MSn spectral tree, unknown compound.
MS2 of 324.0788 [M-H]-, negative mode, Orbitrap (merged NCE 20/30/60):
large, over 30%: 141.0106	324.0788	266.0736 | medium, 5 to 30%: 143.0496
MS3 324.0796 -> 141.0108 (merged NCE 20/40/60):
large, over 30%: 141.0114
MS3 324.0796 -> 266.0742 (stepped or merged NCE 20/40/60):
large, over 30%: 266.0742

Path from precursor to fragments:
C19H15ClNO2- -(C12H9NO)-> C7H6ClO-
C19H15ClNO2- -(C2H2O2)-> C17H13ClN-
{"formula": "C19H16ClNO2", "smiles": "Cc1cc(Cl)ccc1OCC(=O)Nc1ccc2ccccc2c1"}
